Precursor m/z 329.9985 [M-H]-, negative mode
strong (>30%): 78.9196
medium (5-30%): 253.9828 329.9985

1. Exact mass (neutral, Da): 331.0055
2. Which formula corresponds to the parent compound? C12H14BrNO5
3. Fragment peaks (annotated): 253.9828 C10H9BrNO2-; 78.9196 Br-
4. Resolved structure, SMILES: COCC1(C(=O)O)CCCN1C(=O)c1coc(Br)c1
5. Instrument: Bruker timsTOF Pro 2
6. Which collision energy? 20/40/60 eV combined
7. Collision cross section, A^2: 163.9
